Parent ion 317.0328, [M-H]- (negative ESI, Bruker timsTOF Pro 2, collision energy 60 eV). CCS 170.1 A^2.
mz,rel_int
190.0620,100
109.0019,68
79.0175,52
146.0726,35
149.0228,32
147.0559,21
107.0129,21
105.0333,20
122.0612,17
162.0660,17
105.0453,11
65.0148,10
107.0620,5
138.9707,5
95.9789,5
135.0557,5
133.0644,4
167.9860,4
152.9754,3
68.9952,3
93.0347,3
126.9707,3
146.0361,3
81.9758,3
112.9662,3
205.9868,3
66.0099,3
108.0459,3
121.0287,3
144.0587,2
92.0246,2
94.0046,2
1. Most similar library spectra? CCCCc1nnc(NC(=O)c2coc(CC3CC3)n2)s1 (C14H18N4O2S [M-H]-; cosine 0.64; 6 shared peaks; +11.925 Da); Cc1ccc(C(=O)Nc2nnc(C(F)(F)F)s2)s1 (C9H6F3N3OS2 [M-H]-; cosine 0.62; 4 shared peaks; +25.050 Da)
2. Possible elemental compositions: C11H9F3N4O2S (+0.8 ppm), C6H10ClF3N8S (+3.5 ppm), C11H21Cl2O2PS (+7.5 ppm), C11H14F4O2S2 (+9.3 ppm); 85 CHNOPSFCl formulas within 10 ppm
3. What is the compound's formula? C11H9F3N4O2S
4. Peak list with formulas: 147.0559 C8H7N2O-; 122.0612 C7H8NO-; 107.0620 C6H7N2-; 107.0129 C6H3O2-; 105.0453 C6H5N2-; 105.0333 C7H5O-; 79.0175 C5H3O-; 65.0148 C3HN2-
5. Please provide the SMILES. O=C(Nc1nnc(C(F)(F)F)s1)c1coc(CC2CC2)n1
6. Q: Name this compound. 2-(cyclopropylmethyl)-N-[5-(trifluoromethyl)-1,3,4-thiadiazol-2-yl]-1,3-oxazole-4-carboxamide
